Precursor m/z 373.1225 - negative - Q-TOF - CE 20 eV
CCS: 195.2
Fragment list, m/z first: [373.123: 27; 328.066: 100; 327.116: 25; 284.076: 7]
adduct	[M-H]-
formula	C19H22N2O4S
fragments	328.066 C17H14NO4S-, 327.116 C18H19N2O2S-, 284.076 C16H14NO2S-
smiles	N(C(=O)c1ccc(C)c(S(C)(=O)=O)c1)C(C(=O)N(C)C)c1ccccc1
name	2-[(3-methanesulfonyl-4-methylphenyl)formamido]-N,N-dimethyl-2-phenylacetamide
